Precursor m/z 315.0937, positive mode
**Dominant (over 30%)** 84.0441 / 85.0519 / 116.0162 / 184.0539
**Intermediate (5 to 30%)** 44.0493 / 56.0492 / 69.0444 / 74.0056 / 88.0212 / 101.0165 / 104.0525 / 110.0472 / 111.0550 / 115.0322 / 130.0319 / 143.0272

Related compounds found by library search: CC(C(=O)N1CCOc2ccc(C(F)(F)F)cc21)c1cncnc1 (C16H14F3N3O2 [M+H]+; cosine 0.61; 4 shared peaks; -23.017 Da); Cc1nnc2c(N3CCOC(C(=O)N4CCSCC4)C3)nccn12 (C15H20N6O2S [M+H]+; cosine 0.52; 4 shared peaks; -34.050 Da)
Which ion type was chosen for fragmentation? [M+H]+
Give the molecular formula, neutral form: C12H18N4O2S2
Fragmentation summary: 184.0539 C7H10N3OS+, 143.0272 C5H7N2OS+, 130.0319 C5H8NOS+, 116.0162 C4H6NOS+, 101.0165 C3H5N2S+, 88.0212 C3H6NS+, 84.0441 C4H6NO+, 44.0493 C2H6N+
Structure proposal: Cc1nsc(N2CCOC(C(=O)N3CCSCC3)C2)n1
Which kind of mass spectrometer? Orbitrap ID-X
Collision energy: 60% (normalized)
